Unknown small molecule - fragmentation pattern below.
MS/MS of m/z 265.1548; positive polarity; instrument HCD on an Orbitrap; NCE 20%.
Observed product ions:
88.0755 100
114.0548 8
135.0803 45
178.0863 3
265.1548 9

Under [M+H]+, neutral M equals 265.1548 - 1.0073 = 264.1475 Da.
My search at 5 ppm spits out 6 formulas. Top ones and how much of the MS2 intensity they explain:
C14H20N2O3 +0.5 ppm, 100%
C11H21FN2O4 -3.8 ppm, 69%
C8H21N6O2P +4.4 ppm, 100%
Coverage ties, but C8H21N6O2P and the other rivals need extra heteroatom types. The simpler C14H20N2O3 is right (+0.5 ppm; RDBE 6).
Product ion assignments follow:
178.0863 C10H12NO2+, loss of morpholine (C4H9NO)
135.0803 C9H11O+, loss of C5H10N2O2
114.0548 C5H8NO2+, loss of C9H13NO
88.0755 C4H10NO+, loss of C10H11NO2
Formula C14H20N2O3 - structure COc1cc(C)cc(CNC(=O)N2CCOCC2)c1.
